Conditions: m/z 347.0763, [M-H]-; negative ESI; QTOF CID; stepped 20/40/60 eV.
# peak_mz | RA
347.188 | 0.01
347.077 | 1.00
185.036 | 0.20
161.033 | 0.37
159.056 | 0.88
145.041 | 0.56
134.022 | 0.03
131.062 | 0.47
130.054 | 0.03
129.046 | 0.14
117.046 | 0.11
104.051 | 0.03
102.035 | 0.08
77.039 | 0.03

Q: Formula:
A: C16H11F3N4O2
Q: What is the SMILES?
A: O=C(Cn1c(=O)cnc2ccccc21)Nc1cc(C(F)(F)F)ccn1
